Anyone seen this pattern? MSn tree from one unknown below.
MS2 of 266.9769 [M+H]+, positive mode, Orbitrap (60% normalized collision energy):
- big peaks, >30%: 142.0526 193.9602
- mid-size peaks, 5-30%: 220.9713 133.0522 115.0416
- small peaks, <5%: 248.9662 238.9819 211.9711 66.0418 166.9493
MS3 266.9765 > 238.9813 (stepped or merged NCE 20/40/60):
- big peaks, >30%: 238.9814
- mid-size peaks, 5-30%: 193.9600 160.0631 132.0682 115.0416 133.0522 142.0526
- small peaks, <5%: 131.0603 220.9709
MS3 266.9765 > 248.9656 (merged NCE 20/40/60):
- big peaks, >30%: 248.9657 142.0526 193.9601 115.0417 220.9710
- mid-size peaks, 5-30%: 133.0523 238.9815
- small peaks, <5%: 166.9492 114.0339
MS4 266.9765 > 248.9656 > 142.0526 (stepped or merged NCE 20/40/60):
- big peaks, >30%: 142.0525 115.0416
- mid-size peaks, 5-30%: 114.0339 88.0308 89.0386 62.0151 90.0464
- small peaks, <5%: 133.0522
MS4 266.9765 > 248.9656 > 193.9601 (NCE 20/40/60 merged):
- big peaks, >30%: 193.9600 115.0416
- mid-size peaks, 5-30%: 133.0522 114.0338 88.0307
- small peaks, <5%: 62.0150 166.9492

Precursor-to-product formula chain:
C10H8BrN2O2+ -(CO)-> C9H8BrN2O+
C10H8BrN2O2+ -(H2O)-> C10H6BrN2O+ -(CBrO)-> C9H6N2+
C10H8BrN2O2+ -(H2O)-> C10H6BrN2O+ -(C2HNO)-> C8H5BrN+
What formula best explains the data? C10H7BrN2O2
Which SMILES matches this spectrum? O=C(O)c1cccc(-n2cc(Br)cn2)c1
